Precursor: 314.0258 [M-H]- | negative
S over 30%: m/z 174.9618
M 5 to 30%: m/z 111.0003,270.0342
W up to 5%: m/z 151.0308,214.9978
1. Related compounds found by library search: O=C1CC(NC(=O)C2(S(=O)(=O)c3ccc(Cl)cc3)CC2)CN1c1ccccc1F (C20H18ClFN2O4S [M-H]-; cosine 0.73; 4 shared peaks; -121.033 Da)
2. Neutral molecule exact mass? 315.0332
3. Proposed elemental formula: C13H14ClNO4S
4. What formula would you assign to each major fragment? 270.0342 C12H13ClNO2S-; 174.9618 C6H4ClO2S-; 111.0003 C6H4Cl-
5. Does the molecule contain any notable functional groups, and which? carboxylic acid; sulfonamide; benzene ring; aryl chloride
6. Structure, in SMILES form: C=CCN(C1CC1)S(=O)(=O)c1cc(Cl)ccc1C(=O)O
7. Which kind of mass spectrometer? Bruker timsTOF Pro 2
8. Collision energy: 20/40/60 eV combined
9. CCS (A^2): 245.1
